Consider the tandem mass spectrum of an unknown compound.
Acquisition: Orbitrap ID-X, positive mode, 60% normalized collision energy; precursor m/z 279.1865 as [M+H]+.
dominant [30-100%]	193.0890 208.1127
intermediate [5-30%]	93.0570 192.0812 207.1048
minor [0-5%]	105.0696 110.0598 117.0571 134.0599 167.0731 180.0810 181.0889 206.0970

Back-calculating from [M+H]+, 279.1865 - 1.0073 yields a neutral mass of 278.1792 Da.
Only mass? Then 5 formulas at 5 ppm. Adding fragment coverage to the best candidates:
C16H23FN2O -0.8 ppm, 1%
C18H27Cl -3.3 ppm, 0%
C19H22N2 +3.3 ppm, 92%
C9H20F2N8 +4.8 ppm, 20%
With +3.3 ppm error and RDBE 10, C19H22N2 fits the fragments better than the alternatives.
My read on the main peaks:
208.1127 C15H14N+, loss of pyrrolidine (C4H9N)
207.1048 C15H13N+, loss of C4H10N
206.0970 C15H12N+, loss of C4H11N
193.0890 C14H11N+, loss of C5H12N
192.0812 C14H10N+, loss of C5H13N
Observed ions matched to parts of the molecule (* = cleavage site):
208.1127 *CC=C(c1ccc(C)cc1)c1ccccn1
207.1048 *CC=C(c1ccc(C)cc1)c1ccccn1
206.0970 *CC=C(c1ccc(C)cc1)c1ccccn1
193.0890 *C=C(c1ccc(C)cc1)c1ccccn1
This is triprolidine (C19H22N2): Cc1ccc(C(=CCN2CCCC2)c2ccccn2)cc1
